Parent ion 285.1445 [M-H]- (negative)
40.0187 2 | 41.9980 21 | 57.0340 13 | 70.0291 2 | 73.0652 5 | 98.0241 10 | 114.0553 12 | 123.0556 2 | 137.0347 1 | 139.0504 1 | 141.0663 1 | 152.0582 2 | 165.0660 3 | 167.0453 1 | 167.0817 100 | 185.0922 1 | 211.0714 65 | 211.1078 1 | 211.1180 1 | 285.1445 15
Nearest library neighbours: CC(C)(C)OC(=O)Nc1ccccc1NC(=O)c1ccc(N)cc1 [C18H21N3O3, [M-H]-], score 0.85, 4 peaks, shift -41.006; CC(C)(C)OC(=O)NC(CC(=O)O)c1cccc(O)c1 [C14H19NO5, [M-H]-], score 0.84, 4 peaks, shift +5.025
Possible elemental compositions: C8H23ClN6O3 (-0.8 ppm), C16H27ClS (-1.5 ppm), C11H24F2N2O2S (-3.1 ppm), C13H22N2O5 (-3.8 ppm), C9H18F4N6 (-4.0 ppm); 10 CHNOPSFCl formulas within 5 ppm
MolecularFormula: C13H22N2O5
What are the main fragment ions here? 211.0714 C9H11N2O4-; 167.0817 C8H11N2O2-; 114.0553 C5H8NO2-; 57.0340 C3H5O-; 41.9980 CNO-
What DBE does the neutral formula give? 4
Output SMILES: CC(NC(=O)OC(C)(C)C)C(=O)N1CCCC1C(=O)O
State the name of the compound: Boc-ala-pro-oh
Which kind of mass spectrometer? Orbitrap ID-X
Which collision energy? NCE 20/30/60 merged
